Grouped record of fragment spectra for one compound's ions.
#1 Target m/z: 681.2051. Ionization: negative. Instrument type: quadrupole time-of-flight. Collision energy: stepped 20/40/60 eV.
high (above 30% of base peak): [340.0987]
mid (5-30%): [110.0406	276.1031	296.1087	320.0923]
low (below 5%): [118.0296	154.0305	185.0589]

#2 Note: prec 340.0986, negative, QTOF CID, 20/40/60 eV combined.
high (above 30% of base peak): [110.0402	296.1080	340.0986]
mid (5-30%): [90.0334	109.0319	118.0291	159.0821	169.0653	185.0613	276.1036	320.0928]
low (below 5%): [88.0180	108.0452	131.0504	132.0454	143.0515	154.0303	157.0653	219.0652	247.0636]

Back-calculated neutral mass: 341.1062 from 681.2051 as [2M-H]-; 341.1059 from 340.0986 as [M-H]-.
Question: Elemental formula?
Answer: C19H16FNO4
Question: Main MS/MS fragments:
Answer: from the [2M-H]- precursor, 340.0987 C19H15FNO4-, 320.0923 C19H14NO4-, 296.1087 C18H15FNO2-, 276.1031 C18H14NO2-, 110.0406 C6H5FN-
Question: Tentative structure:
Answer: c12ccccc1OCCC21CC1C(=O)Nc1cc(C(=O)O)ccc1F
Question: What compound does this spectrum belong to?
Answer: 3-{[(3'R,4S)-2,3-dihydrospiro[1-benzopyran-4,1'-cyclopropan]-3'-yl]amido}-4-fluorobenzoic acid
